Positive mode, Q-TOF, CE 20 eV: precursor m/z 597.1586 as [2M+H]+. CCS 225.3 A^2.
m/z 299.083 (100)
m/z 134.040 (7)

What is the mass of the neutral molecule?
298.0754
Elemental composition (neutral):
C16H11FN2O3
Precursor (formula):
C32H23F2N4O6+
Any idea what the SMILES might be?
N#Cc1cc(COc2cccc3c2NC(=O)CO3)ccc1F
Molecule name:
2-fluoro-5-{[(3-oxo-3,4-dihydro-2H-1,4-benzoxazin-5-yl)oxy]methyl}benzonitrile
